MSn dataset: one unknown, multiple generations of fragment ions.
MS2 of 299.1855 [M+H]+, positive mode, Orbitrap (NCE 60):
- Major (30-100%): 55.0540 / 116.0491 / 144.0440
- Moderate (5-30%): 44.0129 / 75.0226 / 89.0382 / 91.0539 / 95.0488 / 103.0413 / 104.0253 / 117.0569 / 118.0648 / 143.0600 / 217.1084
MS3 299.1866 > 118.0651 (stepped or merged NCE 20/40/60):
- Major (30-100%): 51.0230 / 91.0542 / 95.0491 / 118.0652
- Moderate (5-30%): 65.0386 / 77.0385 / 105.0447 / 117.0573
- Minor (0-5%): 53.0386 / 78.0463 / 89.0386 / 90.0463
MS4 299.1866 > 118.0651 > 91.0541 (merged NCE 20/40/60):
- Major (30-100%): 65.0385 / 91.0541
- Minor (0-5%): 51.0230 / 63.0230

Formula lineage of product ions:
C17H23N4O+ -(C9H15N3O)-> C8H8N+ -(CHN)-> C7H7+
formula	C17H22N4O
smiles	C1(N(CC)C(=O)c2ccc(-n3ccnn3)cc2)CCCCC1
